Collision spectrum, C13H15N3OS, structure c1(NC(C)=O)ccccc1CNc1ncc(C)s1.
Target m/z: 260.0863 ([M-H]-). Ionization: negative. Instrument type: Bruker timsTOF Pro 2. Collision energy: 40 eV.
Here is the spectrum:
<peaks>
184.0864[0.10]
182.0725[0.14]
182.0679[0.05]
143.0617[0.07]
112.0096[1.00]
92.0520[0.09]
83.0251[0.07]
79.0292[0.07]
</peaks>
